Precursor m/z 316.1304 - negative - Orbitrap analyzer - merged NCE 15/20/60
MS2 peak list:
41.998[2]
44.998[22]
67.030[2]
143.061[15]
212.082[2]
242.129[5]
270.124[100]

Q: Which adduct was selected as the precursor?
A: [M+HCOO]-
Q: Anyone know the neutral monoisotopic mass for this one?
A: 271.1321
Q: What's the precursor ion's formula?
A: C16H18N3O4-
Q: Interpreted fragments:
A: 270.124 C15H16N3O2-; 242.129 C14H16N3O-; 143.061 C9H7N2-
Q: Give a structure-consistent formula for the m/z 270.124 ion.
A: C15H16N3O2-
Q: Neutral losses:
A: CH2O2 (formic acid from the adduct) to 270.124
Q: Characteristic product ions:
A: 41.998 = cyanate
Q: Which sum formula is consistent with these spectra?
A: C15H17N3O2
Q: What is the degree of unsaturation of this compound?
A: 9
Q: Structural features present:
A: amide, alcohol, benzene ring, imidazole
Q: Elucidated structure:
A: CC(NC(=O)C1(O)CC1)c1ccc(-n2ccnc2)cc1
